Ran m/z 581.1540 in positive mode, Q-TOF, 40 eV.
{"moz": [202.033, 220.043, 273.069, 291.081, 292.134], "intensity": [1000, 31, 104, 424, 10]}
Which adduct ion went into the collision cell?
[2M+H]+
Neutral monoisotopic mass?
290.0725
What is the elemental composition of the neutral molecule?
C14H14N2O3S
Major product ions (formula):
273.069 C14H13N2O2S+; 202.033 C11H8NOS+
Suggested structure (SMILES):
Cc1nc(-c2cccc(C(=O)NCCC(=O)O)c2)cs1
